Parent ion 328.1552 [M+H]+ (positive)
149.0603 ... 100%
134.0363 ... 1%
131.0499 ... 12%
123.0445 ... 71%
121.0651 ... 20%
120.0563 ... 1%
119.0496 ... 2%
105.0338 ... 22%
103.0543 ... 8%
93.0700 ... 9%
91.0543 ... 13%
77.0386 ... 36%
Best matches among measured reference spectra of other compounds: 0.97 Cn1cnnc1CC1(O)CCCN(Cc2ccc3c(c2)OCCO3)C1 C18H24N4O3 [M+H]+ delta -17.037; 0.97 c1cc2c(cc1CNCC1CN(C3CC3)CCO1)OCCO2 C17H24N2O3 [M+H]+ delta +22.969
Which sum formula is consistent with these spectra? C19H21NO4
Which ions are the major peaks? 149.0603 C9H9O2+, 123.0445 C7H7O2+, 121.0651 C8H9O+, 105.0338 C7H5O+, 77.0386 C6H5+
Fragment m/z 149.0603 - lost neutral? C10H13NO2
Structure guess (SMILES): COC(=O)c1cccc(CN(C)Cc2ccc3c(c2)OCCO3)c1
Give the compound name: methyl 3-({[(2,3-dihydro-1,4-benzodioxin-6-yl)methyl](methyl)amino}methyl)benzoate
Which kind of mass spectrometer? Bruker timsTOF Pro 2
Energy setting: 60 eV
CCS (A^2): 181.5
